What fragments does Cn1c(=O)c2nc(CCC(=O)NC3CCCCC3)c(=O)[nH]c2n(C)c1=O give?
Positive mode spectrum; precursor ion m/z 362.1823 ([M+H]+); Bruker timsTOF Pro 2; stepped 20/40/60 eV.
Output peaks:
mz=81.0451 ab=6
mz=108.0560 ab=4
mz=136.0509 ab=4
mz=150.0670 ab=7
mz=164.0463 ab=21
mz=178.0619 ab=3
mz=207.0887 ab=2
mz=221.0679 ab=38
mz=235.0836 ab=41
mz=262.0946 ab=14
mz=263.0789 ab=100
mz=362.1837 ab=25
CCS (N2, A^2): 191.8
